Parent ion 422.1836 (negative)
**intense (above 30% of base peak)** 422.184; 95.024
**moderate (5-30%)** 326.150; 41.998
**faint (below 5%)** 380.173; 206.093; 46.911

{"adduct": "[M-H]-", "neutral_mass": "423.1907", "formula": "C22H25N5O4", "smiles": "CC(=O)N1CCC(NC(=O)C2CCCCN2C(=O)c2ccc(=O)[nH]n2)c2ccccc21", "instrument": "Orbitrap ID-X", "collision_energy": "NCE 20%"}
